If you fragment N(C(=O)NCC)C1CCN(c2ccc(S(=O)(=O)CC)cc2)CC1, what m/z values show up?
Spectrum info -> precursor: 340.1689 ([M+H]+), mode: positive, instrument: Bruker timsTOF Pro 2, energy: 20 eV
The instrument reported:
big peaks: 252.106 295.111 340.169
mid-size peaks: 247.170 269.132 297.110
small peaks: 254.102 271.127
CCS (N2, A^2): 188.1
